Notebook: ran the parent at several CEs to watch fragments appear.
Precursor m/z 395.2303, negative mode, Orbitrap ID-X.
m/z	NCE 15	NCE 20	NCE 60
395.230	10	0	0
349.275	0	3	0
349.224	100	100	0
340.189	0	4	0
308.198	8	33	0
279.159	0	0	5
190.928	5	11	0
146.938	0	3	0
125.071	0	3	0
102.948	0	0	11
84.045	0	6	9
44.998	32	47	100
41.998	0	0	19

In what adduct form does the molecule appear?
[M+HCOO]-
Q: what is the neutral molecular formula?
C18H30N4O3
Best-matching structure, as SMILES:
CCc1onc(C)c1NC(=O)NCC1(N2CCOCC2)CCCCC1
